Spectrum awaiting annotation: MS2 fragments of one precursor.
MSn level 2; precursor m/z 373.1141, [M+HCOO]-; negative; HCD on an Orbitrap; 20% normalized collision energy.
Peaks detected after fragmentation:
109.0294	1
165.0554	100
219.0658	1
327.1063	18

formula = C15H20O8
groups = ketone; phenol; alcohol; glycoside; benzene ring
smiles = OC1C(O)C(CO)OC(Oc2cc(C)c(C(C)=O)c(O)c2)C1O
